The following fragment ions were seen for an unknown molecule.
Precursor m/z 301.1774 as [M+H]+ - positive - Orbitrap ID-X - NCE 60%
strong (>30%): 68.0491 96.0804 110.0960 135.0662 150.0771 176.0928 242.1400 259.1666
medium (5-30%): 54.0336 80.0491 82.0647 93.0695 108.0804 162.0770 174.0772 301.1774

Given [M+H]+, one obtains M = 301.1774 - 1.0073 = 300.1701 Da.
For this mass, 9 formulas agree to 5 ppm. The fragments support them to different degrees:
C15H20N6O +0.9 ppm, 100%
C12H21FN6O2 -2.9 ppm, 88%
C13H25N4O2P -4.6 ppm, 75%
Best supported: C15H20N6O, mass error +0.9 ppm, RDBE 9.
Identify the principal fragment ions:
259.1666 C13H19N6+, loss of ketene (C2H2O)
242.1400 C13H16N5+, loss of C2H5NO
176.0928 C8H10N5+, loss of C7H11NO
150.0771 C6H8N5+, loss of C9H13NO
135.0662 C6H7N4+, loss of C9H14N2O
110.0960 C7H12N+, loss of C8H9N5O
68.0491 C4H6N+, loss of C11H15N5O
Assigned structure CC(=O)N1CC2CC(C)N(c3ccc4nnc(C)n4n3)C2C1; molecular formula C15H20N6O.
